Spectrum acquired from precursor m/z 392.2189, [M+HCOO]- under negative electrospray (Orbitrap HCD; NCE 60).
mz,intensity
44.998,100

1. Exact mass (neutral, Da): 347.2209
2. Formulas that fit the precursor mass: C19H29N3O3 (-0.6 ppm), C9H27F2N9O3 (+0.6 ppm), C14H30ClN7O (+1.9 ppm), C13H30N7O2P (+2.4 ppm), C19H32ClF2N (+4.5 ppm); 10 CHNOPSFCl formulas within 5 ppm
3. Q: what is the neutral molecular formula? C19H29N3O3
4. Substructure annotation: urea; pyridine
5. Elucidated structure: Cc1ccc(CNC(=O)NC2CCC3(CCOCC3)CC2)c(=O)n1C
